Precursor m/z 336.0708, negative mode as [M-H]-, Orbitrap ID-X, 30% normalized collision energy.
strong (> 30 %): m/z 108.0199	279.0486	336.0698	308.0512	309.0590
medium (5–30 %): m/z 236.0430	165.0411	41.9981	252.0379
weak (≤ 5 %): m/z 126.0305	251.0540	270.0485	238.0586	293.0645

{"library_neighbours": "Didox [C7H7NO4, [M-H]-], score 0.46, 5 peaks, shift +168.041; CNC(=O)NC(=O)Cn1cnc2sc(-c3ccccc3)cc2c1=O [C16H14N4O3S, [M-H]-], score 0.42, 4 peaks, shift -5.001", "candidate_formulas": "C9H11ClF3N9 (+0.8 ppm), C14H10F3N5O2 (-1.7 ppm), C10H16ClN5O6 (-2.5 ppm), C11H11N7O6 (+3.0 ppm); 42 CHNOPSFCl formulas within 5 ppm", "formula": "C14H10F3N5O2", "fragments": "41.9981 CNO-", "rdbe": "11", "smiles": "Cn1nc(-c2ccc(C(F)(F)F)cc2)nc2c(=O)n(C)c(=O)nc1-2", "name": "Walrycin B"}
